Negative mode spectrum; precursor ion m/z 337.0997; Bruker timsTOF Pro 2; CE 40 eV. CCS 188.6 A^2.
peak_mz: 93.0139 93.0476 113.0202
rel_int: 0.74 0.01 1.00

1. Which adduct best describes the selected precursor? [M-H]-
2. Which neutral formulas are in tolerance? C11H17ClF2N6O2 (+0.1 ppm), C16H20Cl2N4 (+1.4 ppm), C16H16F2N2O4 (-2.5 ppm), C9H16F2N8O2S (-4.5 ppm), C10H22F3N2O3PS (+8.6 ppm); 81 CHNOPSFCl formulas within 10 ppm
3. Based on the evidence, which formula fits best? C16H16F2N2O4
4. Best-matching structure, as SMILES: O=C(c1c(F)cccc1F)N1CCN(C(=O)C2(C(=O)O)CC2)CC1
5. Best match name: 1-[4-(2,6-difluorobenzoyl)piperazine-1-carbonyl]cyclopropane-1-carboxylic acid
